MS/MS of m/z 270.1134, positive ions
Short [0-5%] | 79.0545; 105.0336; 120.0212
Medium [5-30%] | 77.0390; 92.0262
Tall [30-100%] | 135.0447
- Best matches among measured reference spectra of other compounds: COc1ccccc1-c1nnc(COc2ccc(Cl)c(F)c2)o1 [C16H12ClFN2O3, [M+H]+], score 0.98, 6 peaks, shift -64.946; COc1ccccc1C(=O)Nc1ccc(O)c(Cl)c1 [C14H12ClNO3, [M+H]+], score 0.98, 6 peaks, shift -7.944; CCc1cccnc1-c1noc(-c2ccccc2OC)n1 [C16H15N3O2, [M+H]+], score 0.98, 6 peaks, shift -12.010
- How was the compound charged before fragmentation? [M+H]+
- Formula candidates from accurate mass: C16H15NO3 (+3.5 ppm), C14H17F2NS (+4.3 ppm), C14H12FN5 (-5.8 ppm), C11H24ClNS2 (+8.4 ppm); 21 CHNOPSFCl formulas within 10 ppm
- Formula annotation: C16H15NO3
- Fragment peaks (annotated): 135.0447 C8H7O2+; 120.0212 C7H4O2+; 92.0262 C6H4O+; 79.0545 C6H7+; 77.0390 C6H5+
- Total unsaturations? 10
- SMILES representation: c1cccc(C(=O)N2CCOc3ccccc32)c1OC
- MS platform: Bruker timsTOF Pro 2
- CE: 40 eV
- Collision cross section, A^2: 156.1
